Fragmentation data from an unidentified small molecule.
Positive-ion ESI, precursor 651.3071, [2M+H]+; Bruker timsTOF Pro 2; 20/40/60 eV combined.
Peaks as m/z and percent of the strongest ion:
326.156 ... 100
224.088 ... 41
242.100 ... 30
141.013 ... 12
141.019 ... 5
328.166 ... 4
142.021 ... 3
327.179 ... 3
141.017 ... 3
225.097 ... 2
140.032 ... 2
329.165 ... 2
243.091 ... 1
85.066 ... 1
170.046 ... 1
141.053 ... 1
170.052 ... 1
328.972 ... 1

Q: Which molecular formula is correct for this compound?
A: C17H21F2NO3
Q: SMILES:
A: O=C(c1cccc(F)c1F)N1CCC(OC2CCOCC2)CC1
